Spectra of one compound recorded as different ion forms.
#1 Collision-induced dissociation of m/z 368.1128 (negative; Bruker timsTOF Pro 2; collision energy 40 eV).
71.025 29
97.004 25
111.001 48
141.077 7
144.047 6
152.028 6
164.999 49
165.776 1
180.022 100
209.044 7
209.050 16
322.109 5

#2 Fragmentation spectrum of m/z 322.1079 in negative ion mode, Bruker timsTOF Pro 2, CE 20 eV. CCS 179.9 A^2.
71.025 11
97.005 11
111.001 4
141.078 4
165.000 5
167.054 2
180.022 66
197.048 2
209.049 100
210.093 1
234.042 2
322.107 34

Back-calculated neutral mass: 323.1146 from 368.1128 as [M+HCOO]-, 323.1152 from 322.1079 as [M-H]-.
{"formula": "C14H18ClN5O2", "fragments": "from the [M+HCOO]- precursor, 209.050 C10H10ClN2O-; 180.022 C9H7ClNO-; 141.077 C5H9N4O-; 111.001 C6H4Cl-; 71.025 C2H3N2O-", "smiles": "CC(NC(=O)NCc1nc(N(C)C)no1)c1ccc(Cl)cc1"}
